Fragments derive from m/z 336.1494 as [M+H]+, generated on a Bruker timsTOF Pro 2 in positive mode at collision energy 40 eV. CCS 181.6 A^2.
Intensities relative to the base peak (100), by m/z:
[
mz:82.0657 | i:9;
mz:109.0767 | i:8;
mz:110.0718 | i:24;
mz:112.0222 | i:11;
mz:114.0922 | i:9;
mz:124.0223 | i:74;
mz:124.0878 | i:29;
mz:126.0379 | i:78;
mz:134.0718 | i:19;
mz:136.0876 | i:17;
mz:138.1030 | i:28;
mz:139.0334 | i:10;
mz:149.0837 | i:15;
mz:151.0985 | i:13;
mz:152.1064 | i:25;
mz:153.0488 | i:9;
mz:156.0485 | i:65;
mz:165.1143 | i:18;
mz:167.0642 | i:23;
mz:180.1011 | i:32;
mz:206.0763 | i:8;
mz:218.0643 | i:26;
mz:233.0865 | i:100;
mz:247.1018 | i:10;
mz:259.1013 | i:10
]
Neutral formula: C15H21N5O2S. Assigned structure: COC(C)c1nc(CN2CCN(c3cnn(C)c3)C(=O)C2)cs1.
